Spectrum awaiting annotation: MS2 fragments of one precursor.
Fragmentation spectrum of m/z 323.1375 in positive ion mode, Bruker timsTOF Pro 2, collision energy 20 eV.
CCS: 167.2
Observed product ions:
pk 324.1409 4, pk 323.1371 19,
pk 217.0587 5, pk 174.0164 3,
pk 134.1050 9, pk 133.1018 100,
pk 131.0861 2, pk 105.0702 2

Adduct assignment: [M+H]+
If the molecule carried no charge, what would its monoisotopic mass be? 322.1293
Ion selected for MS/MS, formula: C17H18F3N2O+
Label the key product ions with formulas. 217.0587 C9H8F3N2O+, 174.0164 C7H3F3NO+
Peak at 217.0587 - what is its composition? C9H8F3N2O+
The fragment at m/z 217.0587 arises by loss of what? C8H10
State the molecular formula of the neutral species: C17H17F3N2O
Rings/DBs: 9
Which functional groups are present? amide; benzene ring; pyridine; trifluoromethyl
Proposed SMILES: Cc1cccc(C)c1CCNC(=O)c1cccnc1C(F)(F)F
